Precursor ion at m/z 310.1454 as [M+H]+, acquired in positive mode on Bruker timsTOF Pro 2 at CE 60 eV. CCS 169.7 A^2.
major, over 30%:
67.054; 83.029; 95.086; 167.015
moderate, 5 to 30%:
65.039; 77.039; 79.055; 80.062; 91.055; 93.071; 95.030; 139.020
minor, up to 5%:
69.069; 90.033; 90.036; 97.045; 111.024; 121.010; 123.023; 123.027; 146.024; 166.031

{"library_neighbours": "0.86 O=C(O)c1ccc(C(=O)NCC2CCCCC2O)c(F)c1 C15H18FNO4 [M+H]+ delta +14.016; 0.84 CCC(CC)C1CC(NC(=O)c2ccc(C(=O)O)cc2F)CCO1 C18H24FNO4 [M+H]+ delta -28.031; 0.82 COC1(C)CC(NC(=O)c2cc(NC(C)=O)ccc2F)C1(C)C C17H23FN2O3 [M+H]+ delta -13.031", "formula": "C16H20FNO4", "diagnostic_ions": "77.039 = phenyl", "smiles": "COCC1(NC(=O)c2ccc(C(=O)O)cc2F)CCCCC1"}
